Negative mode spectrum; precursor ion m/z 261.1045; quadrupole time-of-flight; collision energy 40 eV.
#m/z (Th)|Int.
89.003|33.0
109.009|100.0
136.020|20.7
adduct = [M-H]-
candidate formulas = C14H15FN2O2 (+0.1 ppm), C7H12F2N8O (+6.0 ppm), C9H18N4O3S (+6.9 ppm); 18 CHNOPSFCl formulas within 10 ppm
formula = C14H15FN2O2
rdbe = 8
smiles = O=c1c2c(F)ccc(O)c2cnn1C1CCCCC1
